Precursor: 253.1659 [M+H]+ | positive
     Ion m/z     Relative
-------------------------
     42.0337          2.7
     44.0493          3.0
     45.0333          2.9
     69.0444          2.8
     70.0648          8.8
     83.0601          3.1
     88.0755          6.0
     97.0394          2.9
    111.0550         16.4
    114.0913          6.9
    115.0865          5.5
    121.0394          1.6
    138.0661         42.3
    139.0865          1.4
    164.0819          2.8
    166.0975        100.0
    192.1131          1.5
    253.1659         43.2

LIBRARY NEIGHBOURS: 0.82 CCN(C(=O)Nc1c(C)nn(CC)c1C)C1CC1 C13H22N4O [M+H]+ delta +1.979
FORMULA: C12H20N4O2
SMILES: CCn1ccnc(N2CCN(CCO)CC2)c1=O
INSTRUMENT: Orbitrap ID-X
COLLISION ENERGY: stepped or merged NCE 20/30/60
